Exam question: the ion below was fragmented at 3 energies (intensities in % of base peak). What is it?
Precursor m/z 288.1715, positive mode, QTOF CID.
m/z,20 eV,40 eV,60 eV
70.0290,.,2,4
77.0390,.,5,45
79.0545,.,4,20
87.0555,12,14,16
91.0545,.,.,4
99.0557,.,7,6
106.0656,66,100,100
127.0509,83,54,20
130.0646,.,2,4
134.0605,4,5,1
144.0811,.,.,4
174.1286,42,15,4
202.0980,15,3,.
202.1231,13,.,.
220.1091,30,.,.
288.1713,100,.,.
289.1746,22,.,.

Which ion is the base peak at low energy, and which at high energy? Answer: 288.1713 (C16H22N3O2+) and 106.0656 (C7H8N+), respectively.
Q: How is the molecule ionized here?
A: [M+H]+
Q: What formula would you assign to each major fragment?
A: 220.1091 C11H14N3O2+; 202.1231 C13H16NO+; 202.0980 C11H12N3O+; 174.1286 C12H16N+; 127.0509 C5H7N2O2+; 106.0656 C7H8N+; 87.0555 C3H7N2O+; 79.0545 C6H7+
Q: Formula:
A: C16H21N3O2
Q: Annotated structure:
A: O=C(CN(CC1CCC1)c1ccccc1)N1CCNC1=O
